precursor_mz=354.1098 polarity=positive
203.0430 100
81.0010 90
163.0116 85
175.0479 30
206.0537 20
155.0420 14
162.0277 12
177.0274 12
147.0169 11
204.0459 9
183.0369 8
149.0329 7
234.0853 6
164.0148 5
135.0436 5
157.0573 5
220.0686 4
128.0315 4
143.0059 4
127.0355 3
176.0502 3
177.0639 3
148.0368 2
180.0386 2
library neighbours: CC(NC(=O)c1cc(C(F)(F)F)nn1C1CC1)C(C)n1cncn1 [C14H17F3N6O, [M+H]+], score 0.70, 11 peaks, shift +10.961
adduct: [M+H]+
neutral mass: 353.1021
candidate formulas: C16H20NO6P (-0.9 ppm), C13H18F3N3O3S (+1.2 ppm), C10H17ClFN7O4 (+3.0 ppm); 92 CHNOPSFCl formulas within 10 ppm
formula: C13H18F3N3O3S
precursor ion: C13H19F3N3O3S+
groups: amide; sulfone; pyrazole; trifluoromethyl
smiles: c1c(C(F)(F)F)nn(C2CC2)c1C(=O)NC(C)CCS(C)(=O)=O
instrument: Bruker timsTOF Pro 2
collision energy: 40 eV
ccs: 174.2
